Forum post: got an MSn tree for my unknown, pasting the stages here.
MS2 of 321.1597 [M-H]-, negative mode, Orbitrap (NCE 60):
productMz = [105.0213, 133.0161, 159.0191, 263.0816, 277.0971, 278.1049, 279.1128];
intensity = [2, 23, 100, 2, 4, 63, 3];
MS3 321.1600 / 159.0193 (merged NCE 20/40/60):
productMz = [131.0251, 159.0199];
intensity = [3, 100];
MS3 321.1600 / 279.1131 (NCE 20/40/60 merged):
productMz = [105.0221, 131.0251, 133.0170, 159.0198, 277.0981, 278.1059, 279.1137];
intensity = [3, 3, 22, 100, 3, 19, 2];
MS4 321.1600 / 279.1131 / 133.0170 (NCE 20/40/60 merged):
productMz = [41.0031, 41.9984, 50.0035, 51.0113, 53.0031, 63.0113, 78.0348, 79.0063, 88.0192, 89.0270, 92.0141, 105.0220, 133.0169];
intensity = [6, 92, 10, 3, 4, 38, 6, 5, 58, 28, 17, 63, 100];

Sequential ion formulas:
C20H21N2O2-, minus C12H18 gives C8H3N2O2-
C20H21N2O2-, minus C3H6 gives C17H15N2O2-
FORMULA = C20H22N2O2
SMILES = CC(C)c1ccc(-c2nc(=O)n(C(C)C)c3ccc(O)cc23)cc1
